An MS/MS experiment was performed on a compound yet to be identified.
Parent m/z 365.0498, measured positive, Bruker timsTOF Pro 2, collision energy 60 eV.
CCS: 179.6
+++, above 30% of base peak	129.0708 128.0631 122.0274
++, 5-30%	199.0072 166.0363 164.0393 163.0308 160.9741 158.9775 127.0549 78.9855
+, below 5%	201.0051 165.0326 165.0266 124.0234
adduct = [M+H]+
neutral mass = 364.0415
fragments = 199.0072 C10H9Cl2+; 164.0393 C5H10NO3S+; 163.0308 C10H8Cl+; 129.0708 C10H9+; 128.0631 C10H8+; 127.0549 C10H7+; 122.0274 C3H8NO2S+; 78.9855 CH3O2S+
formula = C14H18Cl2N2O3S
rdbe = 6
smiles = CN(CC(=O)N1CCCC1c1ccc(Cl)c(Cl)c1)S(C)(=O)=O
name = N-{2-[2-(3,4-dichlorophenyl)pyrrolidin-1-yl]-2-oxoethyl}-N-methylmethanesulfonamide
